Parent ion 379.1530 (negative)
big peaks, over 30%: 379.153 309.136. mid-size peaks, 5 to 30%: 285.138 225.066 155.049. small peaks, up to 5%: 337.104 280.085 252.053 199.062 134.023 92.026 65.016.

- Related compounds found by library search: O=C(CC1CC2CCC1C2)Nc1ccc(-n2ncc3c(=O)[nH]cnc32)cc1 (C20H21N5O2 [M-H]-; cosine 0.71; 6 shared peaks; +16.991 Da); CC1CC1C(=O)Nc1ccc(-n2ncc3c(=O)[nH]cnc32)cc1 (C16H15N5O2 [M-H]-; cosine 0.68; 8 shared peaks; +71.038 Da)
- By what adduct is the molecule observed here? [M-H]-
- Formula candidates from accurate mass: C19H20N6O3 (+1.5 ppm), C14H21ClN10O (+3.8 ppm), C18H30ClFO3S (+3.8 ppm), C21H26F2O2S (-4.9 ppm); 103 CHNOPSFCl formulas within 10 ppm
- From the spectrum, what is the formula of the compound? C19H20N6O3
- What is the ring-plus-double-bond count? 13
- Substructures: amide, lactam, benzene ring, pyrazole, pyrimidine
- Give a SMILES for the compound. CCCN1CC(C(=O)Nc2ccc(-n3ncc4c(=O)[nH]cnc43)cc2)CC1=O
- Which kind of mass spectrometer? Bruker timsTOF Pro 2
- Collision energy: 40 eV
- CCS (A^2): 201.7
